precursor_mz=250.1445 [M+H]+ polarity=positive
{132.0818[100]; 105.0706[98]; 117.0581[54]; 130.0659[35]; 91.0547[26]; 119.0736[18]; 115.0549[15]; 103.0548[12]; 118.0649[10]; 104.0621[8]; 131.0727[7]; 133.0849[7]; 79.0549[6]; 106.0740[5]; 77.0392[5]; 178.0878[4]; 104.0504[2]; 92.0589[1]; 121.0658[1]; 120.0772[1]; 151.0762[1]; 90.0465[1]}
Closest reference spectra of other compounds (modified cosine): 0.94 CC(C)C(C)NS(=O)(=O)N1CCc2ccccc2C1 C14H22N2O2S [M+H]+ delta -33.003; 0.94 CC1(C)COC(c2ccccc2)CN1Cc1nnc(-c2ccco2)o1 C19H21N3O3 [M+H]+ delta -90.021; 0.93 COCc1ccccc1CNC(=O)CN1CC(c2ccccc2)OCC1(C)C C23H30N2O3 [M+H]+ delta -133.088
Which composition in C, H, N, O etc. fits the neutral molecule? C14H19NO3
Write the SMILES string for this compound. CC1(C)COC(c2ccccc2)CN1CC(=O)O
Which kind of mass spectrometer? Bruker timsTOF Pro 2
Energy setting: 40 eV
Collision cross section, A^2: 158.2
